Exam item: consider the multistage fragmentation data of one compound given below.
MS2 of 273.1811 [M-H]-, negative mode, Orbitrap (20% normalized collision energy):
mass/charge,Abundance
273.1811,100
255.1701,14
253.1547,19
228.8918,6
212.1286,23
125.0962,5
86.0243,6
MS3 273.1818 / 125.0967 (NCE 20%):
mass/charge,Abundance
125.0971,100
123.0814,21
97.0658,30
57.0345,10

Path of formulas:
C13H25N2O4-, minus C5H12N2O3 gives C8H13O-
- Give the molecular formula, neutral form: C13H26N2O4
- Please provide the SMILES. C(=O)(CCCCCCCC(=O)NCCO)NCCO
- What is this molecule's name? Adelmidrol
